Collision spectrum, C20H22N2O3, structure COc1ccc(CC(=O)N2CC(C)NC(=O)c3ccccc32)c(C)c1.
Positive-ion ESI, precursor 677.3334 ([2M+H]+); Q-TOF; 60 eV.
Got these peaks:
[pico m/z 134.0975, int. 5 / pico m/z 135.0812, int. 8 / pico m/z 163.0755, int. 20 / pico m/z 177.1030, int. 100 / pico m/z 253.0985, int. 2]
Ion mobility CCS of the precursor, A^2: 255.8
